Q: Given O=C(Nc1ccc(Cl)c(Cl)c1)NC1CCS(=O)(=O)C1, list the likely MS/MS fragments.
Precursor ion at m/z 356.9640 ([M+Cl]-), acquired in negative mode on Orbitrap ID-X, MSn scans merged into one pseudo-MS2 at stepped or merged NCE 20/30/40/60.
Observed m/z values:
41.9982 32 CNO-
63.9622 9 O2S-
78.9859 5 CH3O2S-
123.9958 7 C6H3ClN-
134.0275 4 C4H8NO2S-
159.9723 100 C6H4Cl2N-
160.0065 4 C5H6NO3S-
202.9774 28 C7H5Cl2N2O-
320.9857 98 C11H11Cl2N2O3S-
356.9622 7
